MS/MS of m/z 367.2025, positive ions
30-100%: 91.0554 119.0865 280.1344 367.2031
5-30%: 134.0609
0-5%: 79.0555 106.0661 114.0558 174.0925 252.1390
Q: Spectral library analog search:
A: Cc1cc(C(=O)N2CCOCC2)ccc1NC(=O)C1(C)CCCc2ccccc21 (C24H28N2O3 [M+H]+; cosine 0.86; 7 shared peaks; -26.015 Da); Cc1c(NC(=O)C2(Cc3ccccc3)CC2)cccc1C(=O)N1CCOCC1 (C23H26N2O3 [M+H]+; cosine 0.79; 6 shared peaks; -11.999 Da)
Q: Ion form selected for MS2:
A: [M+H]+
Q: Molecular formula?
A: C22H26N2O3
Q: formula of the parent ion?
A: C22H27N2O3+
Q: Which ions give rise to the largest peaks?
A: 280.1344 C18H18NO2+, 119.0865 C9H11+, 91.0554 C7H7+
Q: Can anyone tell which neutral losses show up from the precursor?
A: C4H9NO (morpholine) to 280.1344
Q: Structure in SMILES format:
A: CC(C)(C(=O)Nc1cccc(C(=O)N2CCOCC2)c1C)c1ccccc1
Q: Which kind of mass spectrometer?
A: Bruker timsTOF Pro 2
Q: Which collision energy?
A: 20/40/60 eV combined
Q: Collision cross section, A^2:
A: 194.4
